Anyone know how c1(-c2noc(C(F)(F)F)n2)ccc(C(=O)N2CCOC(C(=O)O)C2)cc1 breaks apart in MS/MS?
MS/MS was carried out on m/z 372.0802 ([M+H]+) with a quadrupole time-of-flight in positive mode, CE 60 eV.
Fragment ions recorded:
• (144.0322 100)
• (116.0372 90) (C7H4N2+)
• (90.0339 58) (C6H4N+)
• (241.0238 48) (C12H5N2O4+)
• (68.9950 38) (CF3+)
• (75.0231 24) (C6H3+)
• (163.0303 23)
• (135.0358 22)
• (165.0263 20) (C8H3F2N2+)
• (193.0214 17)
• (127.0289 14) (C8H3N2+)
• (213.0281 11) (C9H4F3N2O+)
• (158.0218 11)
• (118.0287 9) (C7H4NO+)
• (146.0242 7)
• (140.0306 7)
Collision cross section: 182.8
